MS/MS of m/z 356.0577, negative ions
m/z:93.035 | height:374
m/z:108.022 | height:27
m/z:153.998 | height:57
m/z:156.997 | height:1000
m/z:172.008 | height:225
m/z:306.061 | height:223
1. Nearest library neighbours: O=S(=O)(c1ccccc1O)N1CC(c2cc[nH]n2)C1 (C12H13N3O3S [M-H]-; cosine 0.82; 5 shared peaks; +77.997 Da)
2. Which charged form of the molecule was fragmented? [M-H]-
3. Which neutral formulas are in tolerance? C16H14F3NO3S (+0.9 ppm), C12H13F2N7S2 (+2.2 ppm), C12H17ClFNO8 (+6.5 ppm), C14H8FN7O4 (+7.8 ppm); 123 CHNOPSFCl formulas within 10 ppm
4. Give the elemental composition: C16H14F3NO3S
5. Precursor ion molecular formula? C16H13F3NO3S-
6. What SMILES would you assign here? O=S(=O)(NC1CCc2cc(F)ccc21)c1ccccc1OC(F)F
7. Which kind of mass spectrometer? Bruker timsTOF Pro 2
8. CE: 40 eV
9. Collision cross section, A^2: 171.6
